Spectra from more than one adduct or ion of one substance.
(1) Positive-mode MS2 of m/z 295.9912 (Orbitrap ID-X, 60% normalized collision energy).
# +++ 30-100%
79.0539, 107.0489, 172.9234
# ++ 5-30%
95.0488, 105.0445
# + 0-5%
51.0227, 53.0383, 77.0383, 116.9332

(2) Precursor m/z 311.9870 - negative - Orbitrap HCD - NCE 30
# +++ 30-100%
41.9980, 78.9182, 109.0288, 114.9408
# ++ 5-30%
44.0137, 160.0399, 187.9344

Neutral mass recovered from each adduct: 312.9945 from 295.9912 as [M+H-H2O]+; 312.9943 from 311.9870 as [M-H]-.
Identify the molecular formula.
C12H12BrNO4
Main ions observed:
from the [M+H-H2O]+ precursor, 172.9234 C5H2BrO2+, 107.0489 C7H7O+, 95.0488 C6H7O+, 79.0539 C6H7+, 77.0383 C6H5+
Structure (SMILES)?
C(=O)(NCCC(O)c1ccco1)c1ccc(Br)o1
